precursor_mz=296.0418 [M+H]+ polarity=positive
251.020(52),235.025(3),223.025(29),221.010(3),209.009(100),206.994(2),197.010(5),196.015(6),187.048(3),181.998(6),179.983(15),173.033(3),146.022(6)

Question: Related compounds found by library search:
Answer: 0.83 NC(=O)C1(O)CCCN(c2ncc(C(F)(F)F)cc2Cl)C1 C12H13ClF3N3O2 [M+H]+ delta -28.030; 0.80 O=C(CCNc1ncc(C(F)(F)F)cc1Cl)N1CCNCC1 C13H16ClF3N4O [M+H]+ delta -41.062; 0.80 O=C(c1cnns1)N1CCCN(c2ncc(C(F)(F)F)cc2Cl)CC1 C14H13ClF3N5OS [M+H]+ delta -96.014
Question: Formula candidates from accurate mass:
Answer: C7H12F3NO6S (+2.6 ppm), C10H9ClF3N3O2 (+3.3 ppm), C11H10FN5S2 (-5.6 ppm); 50 CHNOPSFCl formulas within 10 ppm
Question: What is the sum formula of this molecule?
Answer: C10H9ClF3N3O2
Question: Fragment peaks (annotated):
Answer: 251.020 C9H7ClF3N2O+; 223.025 C8H7ClF3N2+; 209.009 C7H5ClF3N2+
Question: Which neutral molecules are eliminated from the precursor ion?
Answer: CH3NO (formamide (or NH3 + CO)) to 251.020
Question: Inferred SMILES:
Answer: C(N)(=O)C1(O)CN(c2ncc(C(F)(F)F)cc2Cl)C1
Question: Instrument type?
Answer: Bruker timsTOF Pro 2
Question: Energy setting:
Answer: 40 eV
Question: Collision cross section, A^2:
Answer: 157.8
